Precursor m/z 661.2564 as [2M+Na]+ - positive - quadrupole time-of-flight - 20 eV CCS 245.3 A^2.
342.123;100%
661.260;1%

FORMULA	C16H18FN3O3
